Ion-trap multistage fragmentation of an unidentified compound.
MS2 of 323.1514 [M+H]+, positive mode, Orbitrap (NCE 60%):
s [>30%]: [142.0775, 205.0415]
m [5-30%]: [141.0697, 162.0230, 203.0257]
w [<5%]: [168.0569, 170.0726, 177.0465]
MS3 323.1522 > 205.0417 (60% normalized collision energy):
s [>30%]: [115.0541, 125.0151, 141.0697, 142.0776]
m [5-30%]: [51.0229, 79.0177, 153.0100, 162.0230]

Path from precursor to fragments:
C17H24ClN2O2+ -(C5H14N2O)-> C12H10ClO+
1. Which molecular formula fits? C17H23ClN2O2
2. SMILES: Cc1c(Cl)cccc1-c1ccc(CNCCNCC(C)O)o1
3. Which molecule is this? 1-{[2-({[5-(3-chloro-2-methylphenyl)furan-2-yl]methyl}amino)ethyl]amino}propan-2-ol
